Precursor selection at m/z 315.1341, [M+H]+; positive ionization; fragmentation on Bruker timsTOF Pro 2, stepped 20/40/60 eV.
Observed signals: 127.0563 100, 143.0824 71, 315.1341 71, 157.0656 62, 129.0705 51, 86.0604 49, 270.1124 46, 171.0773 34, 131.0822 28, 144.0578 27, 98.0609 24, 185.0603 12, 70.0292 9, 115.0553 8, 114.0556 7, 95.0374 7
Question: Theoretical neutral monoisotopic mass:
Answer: 314.1267
Question: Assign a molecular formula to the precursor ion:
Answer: C17H19N2O4+
Question: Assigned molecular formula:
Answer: C17H18N2O4
Question: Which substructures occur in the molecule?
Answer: amide; benzene ring; morpholine
Question: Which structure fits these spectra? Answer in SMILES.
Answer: NC(=O)C1CN(C(=O)COc2ccc3ccccc3c2)CCO1
